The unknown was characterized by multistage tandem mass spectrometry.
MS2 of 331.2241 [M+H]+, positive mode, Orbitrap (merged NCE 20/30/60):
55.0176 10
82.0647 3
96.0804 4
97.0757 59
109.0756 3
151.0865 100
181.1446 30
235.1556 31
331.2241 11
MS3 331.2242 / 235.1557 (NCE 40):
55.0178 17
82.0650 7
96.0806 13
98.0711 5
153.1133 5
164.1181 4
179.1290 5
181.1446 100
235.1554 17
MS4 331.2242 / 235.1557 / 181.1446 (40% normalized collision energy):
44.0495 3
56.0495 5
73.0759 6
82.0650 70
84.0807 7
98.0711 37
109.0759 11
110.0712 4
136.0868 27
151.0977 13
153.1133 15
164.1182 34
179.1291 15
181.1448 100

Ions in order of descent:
C17H27N6O+, minus C5H8N2 gives C12H19N4O+, minus C3H2O gives C9H17N4+
formula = C17H26N6O
smiles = CCn1cnnc1C1CCN(C(=O)CCn2nc(C)cc2C)CC1
name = 3-(3,5-DIMETHYL-1H-PYRAZOL-1-YL)-1-[4-(4-ETHYL-4H-1,2,4-TRIAZOL-3-YL)PIPERIDIN-1-YL]PROPAN-1-ONE
